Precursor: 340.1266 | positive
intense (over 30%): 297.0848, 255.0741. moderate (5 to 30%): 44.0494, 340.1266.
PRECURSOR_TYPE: [M+H]+. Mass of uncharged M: 339.1195. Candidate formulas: C16H16F3N3O2 (-0.4 ppm), C10H18FN5O7 (+0.9 ppm), C21H19ClFN (+0.9 ppm); 32 CHNOPSFCl formulas within 5 ppm. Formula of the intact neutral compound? C16H16F3N3O2. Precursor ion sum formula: C16H17F3N3O2+. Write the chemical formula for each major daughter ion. 297.0848 C14H12F3N2O2+; 255.0741 C12H10F3N2O+; 44.0494 C2H6N+. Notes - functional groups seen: amide, primary amine, benzene ring, pyridine, trifluoromethyl. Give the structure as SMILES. CC(N)CC(=O)Nc1ccc(Oc2ccc(C(F)(F)F)cc2)nc1. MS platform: Orbitrap ID-X. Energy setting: NCE 20.
